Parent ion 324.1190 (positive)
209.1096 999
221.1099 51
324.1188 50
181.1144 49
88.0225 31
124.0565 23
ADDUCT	[M+H]+
NEUTRAL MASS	323.1104
FORMULA	C15H18FN3O2S
PRECURSOR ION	C15H19FN3O2S+
FRAGMENTS	181.1144 C10H14FN2+, 88.0225 C3H6NS+
SMILES	CN(C(=O)C1CSCN1)C1CCN(c2ccccc2F)C1=O
INSTRUMENT	Bruker timsTOF Pro 2
COLLISION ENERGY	20 eV
CCS	173.3
